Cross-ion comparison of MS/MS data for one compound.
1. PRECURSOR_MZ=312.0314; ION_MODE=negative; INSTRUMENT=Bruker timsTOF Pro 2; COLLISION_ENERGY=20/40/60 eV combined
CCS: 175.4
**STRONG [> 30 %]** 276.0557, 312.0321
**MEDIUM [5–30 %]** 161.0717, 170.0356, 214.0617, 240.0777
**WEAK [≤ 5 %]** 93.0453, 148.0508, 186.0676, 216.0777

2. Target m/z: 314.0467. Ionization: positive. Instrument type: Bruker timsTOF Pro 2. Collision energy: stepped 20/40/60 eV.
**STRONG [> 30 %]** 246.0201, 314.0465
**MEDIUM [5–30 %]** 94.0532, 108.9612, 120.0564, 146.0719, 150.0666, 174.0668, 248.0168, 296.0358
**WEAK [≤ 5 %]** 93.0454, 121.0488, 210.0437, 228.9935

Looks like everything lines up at 313.0387 from 312.0314 as [M-H]-, 313.0394 from 314.0467 as [M+H]+ neutral.
From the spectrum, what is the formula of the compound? C13H13Cl2N3O2
Key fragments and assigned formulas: from the [M+H]+ precursor, 296.0358 C13H12Cl2N3O+, 246.0201 C9H10Cl2N3O+, 174.0668 C9H8N3O+, 120.0564 C6H6N3+, 94.0532 C5H6N2+
What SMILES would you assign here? O=C(NCC=C(Cl)Cl)c1ccnc(NC(=O)C2CC2)c1
Which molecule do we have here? 2-cyclopropaneamido-N-(3,3-dichloroprop-2-en-1-yl)pyridine-4-carboxamide
